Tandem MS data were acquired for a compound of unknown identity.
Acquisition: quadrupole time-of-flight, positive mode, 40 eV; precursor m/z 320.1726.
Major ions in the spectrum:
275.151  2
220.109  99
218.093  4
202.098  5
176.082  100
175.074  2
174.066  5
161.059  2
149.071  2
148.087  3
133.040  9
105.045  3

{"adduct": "[M+H]+", "neutral_mass": "319.1644", "precursor_ion": "C15H22N5O3+", "fragments": "220.109 C11H14N3O2+; 202.098 C11H12N3O+; 176.082 C9H10N3O+; 174.066 C9H8N3O+; 133.040 C7H5N2O+", "formula": "C15H21N5O3", "rdbe": "8", "groups": "amide; aniline nitrogen; urea; pyridine; morpholine", "smiles": "Cc1nc(N2CCOCC2)ccc1NC(=O)NC1(C(N)=O)CC1", "name": "1-({[2-methyl-6-(morpholin-4-yl)pyridin-3-yl]carbamoyl}amino)cyclopropane-1-carboxamide"}
